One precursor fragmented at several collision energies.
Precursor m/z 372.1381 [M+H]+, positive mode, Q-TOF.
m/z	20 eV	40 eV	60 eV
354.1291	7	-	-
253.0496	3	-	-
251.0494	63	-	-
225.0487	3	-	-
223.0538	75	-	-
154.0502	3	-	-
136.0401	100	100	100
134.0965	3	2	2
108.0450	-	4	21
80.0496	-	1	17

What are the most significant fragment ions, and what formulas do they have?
223.0538 C10H11N2O2S+, 136.0401 C7H6NO2+, 108.0450 C6H6NO+, 80.0496 C5H6N+
Give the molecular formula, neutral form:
C19H21N3O3S
Best-matching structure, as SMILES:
Cc1ccc(C(=O)N2CSCC2C(=O)Nc2ccc(C)c(C)c2)c(=O)[nH]1
Any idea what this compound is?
N-(3,4-dimethylphenyl)-3-(6-methyl-2-oxo-1,2-dihydropyridine-3-carbonyl)-1,3-thiazolidine-4-carboxamide
